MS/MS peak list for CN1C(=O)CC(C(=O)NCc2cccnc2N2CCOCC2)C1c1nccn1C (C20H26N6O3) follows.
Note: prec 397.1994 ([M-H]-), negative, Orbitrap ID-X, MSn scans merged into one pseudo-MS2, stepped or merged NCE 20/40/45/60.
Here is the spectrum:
  Ion m/z   rel_int
  41.9984       512
  94.0298       470
  96.0088       103
  98.0247       273
 123.0559        86
 164.0826       304
 204.0773       117
 221.1038       237
 274.1197       297
 397.1995      1000
